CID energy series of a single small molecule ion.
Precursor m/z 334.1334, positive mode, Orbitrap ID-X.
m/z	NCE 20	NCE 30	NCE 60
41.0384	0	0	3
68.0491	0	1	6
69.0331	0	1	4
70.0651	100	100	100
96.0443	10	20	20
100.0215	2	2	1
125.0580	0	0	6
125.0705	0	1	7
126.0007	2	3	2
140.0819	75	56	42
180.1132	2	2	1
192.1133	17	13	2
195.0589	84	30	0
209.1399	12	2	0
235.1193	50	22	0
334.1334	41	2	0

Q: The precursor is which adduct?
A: [M+H]+
Q: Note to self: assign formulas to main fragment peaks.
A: 235.1193 C11H15N4O2+, 209.1399 C10H17N4O+, 195.0589 C9H11N2OS+, 192.1133 C10H14N3O+, 140.0819 C6H10N3O+, 96.0443 C5H6NO+, 70.0651 C4H8N+
Q: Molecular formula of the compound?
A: C15H19N5O2S
Q: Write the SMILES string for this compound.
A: O(c1ccc(N(C)C)nn1)C1CCN(C(=O)Nc2cccs2)C1
